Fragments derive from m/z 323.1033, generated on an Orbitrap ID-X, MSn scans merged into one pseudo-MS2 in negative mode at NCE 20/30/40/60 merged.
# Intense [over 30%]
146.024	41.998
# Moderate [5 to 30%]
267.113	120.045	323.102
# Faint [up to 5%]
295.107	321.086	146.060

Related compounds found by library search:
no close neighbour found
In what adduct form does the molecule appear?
[M-H]-
Neutral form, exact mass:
324.1110
Possible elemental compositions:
C18H16N2O4 (-1.3 ppm), C12H17N6O3P (+1.9 ppm), C15H17FN2O5 (-4.9 ppm), C11H21FN4O2S2 (+4.9 ppm), C11H13F5N6 (-5.0 ppm); 32 CHNOPSFCl formulas within 5 ppm
Predicted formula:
C18H16N2O4
Main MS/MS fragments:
267.113 C16H15N2O2-, 146.024 C8H4NO2-, 120.045 C7H6NO-, 41.998 CNO-
Groups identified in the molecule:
lactam, alcohol, benzene ring
Chemical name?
2,2'-ethane-1,2-diylbis(3-hydroxy-2,3-dihydro-1H-isoindol-1-one)
Molecular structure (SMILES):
O=C1c2ccccc2C(O)N1CCN1C(=O)c2ccccc2C1O
